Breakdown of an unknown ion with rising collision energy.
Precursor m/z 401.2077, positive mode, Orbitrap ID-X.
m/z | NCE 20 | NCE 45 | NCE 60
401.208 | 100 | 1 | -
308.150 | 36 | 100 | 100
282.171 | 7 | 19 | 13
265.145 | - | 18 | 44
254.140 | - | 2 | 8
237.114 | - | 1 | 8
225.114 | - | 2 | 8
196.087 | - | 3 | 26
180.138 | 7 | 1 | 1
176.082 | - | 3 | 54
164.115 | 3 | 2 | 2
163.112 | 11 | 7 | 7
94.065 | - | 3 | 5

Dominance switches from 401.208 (C23H25N6O+) to 308.150 (C17H18N5O+) across the collision energy range.
1. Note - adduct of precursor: [M+H]+
2. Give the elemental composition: C23H24N6O
3. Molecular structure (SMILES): O=C(Nc1ccccc1)N1CCC(Nc2nc(-c3cccnc3)nc3c2CCC3)C1
